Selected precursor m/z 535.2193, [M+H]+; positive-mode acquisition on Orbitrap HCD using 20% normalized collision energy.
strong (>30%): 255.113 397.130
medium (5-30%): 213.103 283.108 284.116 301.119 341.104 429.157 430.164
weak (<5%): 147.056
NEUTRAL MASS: 534.2114
PRECURSOR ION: C28H31N4O7+
FRAGMENTS: 429.157 C24H21N4O4+, 397.130 C23H17N4O3+, 341.104 C20H13N4O2+, 301.119 C16H17N2O4+, 284.116 C16H16N2O3+, 283.108 C16H15N2O3+, 255.113 C15H15N2O2+, 213.103 C13H13N2O+
FORMULA: C28H30N4O7
RDBE: 16
CLASS: Carboxylic acids and derivatives / Amino acids, peptides, and analogues
GROUPS: ester; lactam; methoxy; benzene ring; pyrimidine
SMILES: COC(=O)C(CC1(OC(=O)C(C)C)c2ccccc2N2C(=O)C(C)(C)N(O)C21)n1cnc2ccccc2c1=O
